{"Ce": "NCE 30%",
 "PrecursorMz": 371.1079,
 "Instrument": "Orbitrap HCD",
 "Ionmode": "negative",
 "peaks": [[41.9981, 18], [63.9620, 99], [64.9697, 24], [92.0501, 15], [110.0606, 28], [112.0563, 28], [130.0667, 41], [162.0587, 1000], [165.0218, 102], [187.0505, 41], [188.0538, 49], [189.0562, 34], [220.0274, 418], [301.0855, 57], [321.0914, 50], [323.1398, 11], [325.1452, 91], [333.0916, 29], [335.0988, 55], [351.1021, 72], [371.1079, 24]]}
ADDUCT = [M-H]-
FORMULA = C16H19ClF2N4O2
SMILES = Cn1c(CNC(=O)N2CCC(F)(F)C(CO)C2)nc2cccc(Cl)c21
